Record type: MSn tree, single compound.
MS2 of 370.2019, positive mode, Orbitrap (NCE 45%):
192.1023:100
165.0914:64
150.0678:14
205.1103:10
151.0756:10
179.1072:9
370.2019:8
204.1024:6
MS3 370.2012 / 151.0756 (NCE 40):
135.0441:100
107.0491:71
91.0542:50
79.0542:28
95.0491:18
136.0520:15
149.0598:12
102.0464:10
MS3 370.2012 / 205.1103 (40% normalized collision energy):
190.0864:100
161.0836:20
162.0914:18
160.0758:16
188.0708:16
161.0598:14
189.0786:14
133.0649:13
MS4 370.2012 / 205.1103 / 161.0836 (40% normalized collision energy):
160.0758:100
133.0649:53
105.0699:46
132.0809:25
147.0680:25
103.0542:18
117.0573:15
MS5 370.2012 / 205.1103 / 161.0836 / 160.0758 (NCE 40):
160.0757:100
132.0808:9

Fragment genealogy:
C22H28NO4+, minus C13H17NO2 gives C9H11O2+
C22H28NO4+, minus C10H13O2 gives C12H15NO2+, minus C2H4O gives C10H11NO+, minus H gives C10H10NO+
1. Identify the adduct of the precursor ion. [M+H]+
2. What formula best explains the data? C22H27NO4
3. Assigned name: Corydaline
4. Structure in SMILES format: COc1cc2c(cc1OC)C1C(C)c3ccc(OC)c(OC)c3CN1CC2
